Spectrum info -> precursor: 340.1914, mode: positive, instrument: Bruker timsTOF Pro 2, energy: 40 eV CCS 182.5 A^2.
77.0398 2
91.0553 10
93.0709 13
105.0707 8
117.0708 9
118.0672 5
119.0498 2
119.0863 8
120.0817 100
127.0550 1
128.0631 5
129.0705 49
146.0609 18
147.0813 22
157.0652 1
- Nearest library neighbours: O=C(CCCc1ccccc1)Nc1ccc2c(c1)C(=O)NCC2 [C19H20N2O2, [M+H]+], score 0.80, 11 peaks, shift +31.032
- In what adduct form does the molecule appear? [M+H]+
- What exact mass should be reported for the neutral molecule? 339.1834
- Formula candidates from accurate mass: C21H25NO3 (+2.0 ppm), C11H26FN7O2S (-3.4 ppm), C19H24F3NO (+9.2 ppm); 32 CHNOPSFCl formulas within 10 ppm
- Elemental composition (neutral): C21H25NO3
- Which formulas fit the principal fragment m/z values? 147.0813 C10H11O+, 129.0705 C10H9+, 120.0817 C8H10N+
- Which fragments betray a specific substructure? 91.0553 = benzyl/tropylium
- Output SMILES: O(CC)Cc1ccccc1CNC(=O)C1(O)CCc2ccccc2C1
